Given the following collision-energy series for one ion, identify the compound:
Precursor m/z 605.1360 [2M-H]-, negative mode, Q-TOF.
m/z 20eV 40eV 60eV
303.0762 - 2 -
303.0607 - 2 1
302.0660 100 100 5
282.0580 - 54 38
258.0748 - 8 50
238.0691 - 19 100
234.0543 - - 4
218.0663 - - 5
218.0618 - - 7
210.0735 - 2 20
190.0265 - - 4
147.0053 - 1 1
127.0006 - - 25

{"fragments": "282.0580 C13H10F2NO4-, 258.0748 C12H11F3NO2-, 210.0735 C11H10F2NO-, 127.0006 C6HF2O-", "formula": "C13H12F3NO4", "smiles": "O=C(O)C1CCCCN1C(=O)c1cc(F)c(F)c(O)c1F"}
